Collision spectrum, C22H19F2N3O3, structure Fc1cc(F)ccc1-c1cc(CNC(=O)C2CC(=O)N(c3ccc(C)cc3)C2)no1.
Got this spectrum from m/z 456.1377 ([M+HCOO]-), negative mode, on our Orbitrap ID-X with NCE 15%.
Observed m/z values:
large: [180.0261, 291.0581, 410.1315]
small: [44.9978]
